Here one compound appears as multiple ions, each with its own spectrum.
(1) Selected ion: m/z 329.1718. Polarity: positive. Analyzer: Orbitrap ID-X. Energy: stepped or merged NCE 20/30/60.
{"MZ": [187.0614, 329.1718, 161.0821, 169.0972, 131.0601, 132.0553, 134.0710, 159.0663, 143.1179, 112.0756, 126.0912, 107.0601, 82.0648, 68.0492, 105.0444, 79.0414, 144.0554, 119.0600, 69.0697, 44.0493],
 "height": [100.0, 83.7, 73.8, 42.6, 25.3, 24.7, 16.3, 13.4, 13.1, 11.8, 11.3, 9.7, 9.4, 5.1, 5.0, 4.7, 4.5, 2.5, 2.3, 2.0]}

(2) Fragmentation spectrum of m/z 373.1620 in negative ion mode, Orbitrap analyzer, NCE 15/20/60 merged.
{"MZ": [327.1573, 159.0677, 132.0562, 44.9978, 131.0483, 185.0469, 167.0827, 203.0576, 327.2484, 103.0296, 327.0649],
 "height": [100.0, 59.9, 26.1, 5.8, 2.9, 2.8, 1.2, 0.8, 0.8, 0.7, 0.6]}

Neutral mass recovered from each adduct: 328.1645 from 329.1718 as [M+H]+; 328.1638 from 373.1620 as [M+HCOO]-.
Formula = C16H20N6O2
Fragments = from the [M+H]+ precursor, 187.0614 C9H7N4O+, 169.0972 C8H13N2O2+, 161.0821 C8H9N4+, 132.0553 C7H6N3+, 131.0601 C8H7N2+
Smiles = c1nn(-c2ccncc2)cc1NC(=O)NCCC1CC(=O)N(C)C1
